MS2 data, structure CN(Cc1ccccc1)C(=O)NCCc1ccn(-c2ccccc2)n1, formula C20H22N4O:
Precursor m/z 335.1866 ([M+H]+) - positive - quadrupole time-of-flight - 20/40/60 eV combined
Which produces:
# m/z	INTENSITY	label
335.187	0.04	C20H23N4O+
214.098	1.00	C12H12N3O+
171.092	0.54	C11H11N2+
144.081	0.04
143.072	0.02
130.066	0.03	C9H8N+
122.097	0.20	C8H12N+
118.066	0.03	C8H8N+
104.050	0.02	C7H6N+
91.055	0.63	C7H7+
77.039	0.03	C6H5+
CCS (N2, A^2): 180.3
